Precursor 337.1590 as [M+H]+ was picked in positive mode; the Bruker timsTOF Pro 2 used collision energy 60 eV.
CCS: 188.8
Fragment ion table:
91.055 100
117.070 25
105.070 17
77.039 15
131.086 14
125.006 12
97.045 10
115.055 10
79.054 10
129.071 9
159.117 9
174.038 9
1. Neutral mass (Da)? 336.1508
2. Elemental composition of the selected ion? C17H25N2O3S+
3. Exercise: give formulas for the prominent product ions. 131.086 C10H11+; 117.070 C9H9+; 105.070 C8H9+; 91.055 C7H7+; 77.039 C6H5+
4. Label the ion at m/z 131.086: C10H11+
5. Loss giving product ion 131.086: C7H14N2O3S
6. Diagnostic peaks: 91.055 = benzyl/tropylium; 77.039 = phenyl
7. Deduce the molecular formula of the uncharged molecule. C17H24N2O3S
8. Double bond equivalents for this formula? 7
9. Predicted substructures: lactam, sulfonamide, benzene ring
10. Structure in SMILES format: O=C1CCN(S(=O)(=O)c2ccc(C3CCCCC3)cc2)CCN1
